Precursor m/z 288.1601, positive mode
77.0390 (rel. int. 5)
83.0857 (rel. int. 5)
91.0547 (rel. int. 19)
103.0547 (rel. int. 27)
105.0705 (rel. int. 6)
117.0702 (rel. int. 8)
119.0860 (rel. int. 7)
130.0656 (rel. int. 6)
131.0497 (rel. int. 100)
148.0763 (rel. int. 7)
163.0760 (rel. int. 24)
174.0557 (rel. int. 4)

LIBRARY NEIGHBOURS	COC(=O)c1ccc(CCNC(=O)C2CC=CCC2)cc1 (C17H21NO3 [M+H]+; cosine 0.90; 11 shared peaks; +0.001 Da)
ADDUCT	[M+H]+
NEUTRAL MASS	287.1521
FORMULA	C17H21NO3
PRECURSOR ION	C17H22NO3+
FRAGMENTS	163.0760 C10H11O2+; 131.0497 C9H7O+; 103.0547 C8H7+
DIAGNOSTIC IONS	91.0547 = benzyl/tropylium; 77.0390 = phenyl
GROUPS	ester; amide; methoxy; benzene ring
SMILES	COC(=O)c1ccc(CCNC(=O)CC2C=CCC2)cc1
INSTRUMENT	Bruker timsTOF Pro 2
COLLISION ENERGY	40 eV
CCS	169.6
